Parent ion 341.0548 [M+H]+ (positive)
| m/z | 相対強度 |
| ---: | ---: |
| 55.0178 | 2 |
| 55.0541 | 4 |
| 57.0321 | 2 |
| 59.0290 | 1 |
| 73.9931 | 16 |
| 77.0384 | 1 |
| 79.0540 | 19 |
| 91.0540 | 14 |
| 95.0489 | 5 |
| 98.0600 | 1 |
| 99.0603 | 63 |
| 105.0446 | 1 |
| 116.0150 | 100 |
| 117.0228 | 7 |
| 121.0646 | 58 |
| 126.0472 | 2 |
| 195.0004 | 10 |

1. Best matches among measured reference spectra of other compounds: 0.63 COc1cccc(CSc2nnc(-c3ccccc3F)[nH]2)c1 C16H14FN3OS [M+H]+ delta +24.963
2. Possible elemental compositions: C10H14F2N4O3S2 (0.0 ppm), C15H17ClN2OS2 (+1.3 ppm), C12H18ClFN2O2S2 (-2.1 ppm), C10H9ClF4N6O (+3.7 ppm); 66 CHNOPSFCl formulas within 5 ppm
3. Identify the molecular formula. C10H14F2N4O3S2
4. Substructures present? amide, sulfonamide
5. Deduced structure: CS(=O)(=O)Nc1nnc(NC(=O)C2CCCC(F)(F)C2)s1
6. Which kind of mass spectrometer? Orbitrap ID-X
7. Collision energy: NCE 60
